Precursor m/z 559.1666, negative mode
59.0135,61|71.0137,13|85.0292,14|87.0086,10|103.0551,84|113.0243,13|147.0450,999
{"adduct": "[M+HCOO]-", "formula": "C23H30O13", "groups": "ester; alcohol; glycoside; benzene ring", "smiles": "CC(=O)OCC1OC(OC2(CO)OC(CO)C(OC(=O)C=Cc3ccccc3)C2O)C(O)C(O)C1O", "instrument": "Orbitrap ID-X", "collision_energy": "NCE 60%"}
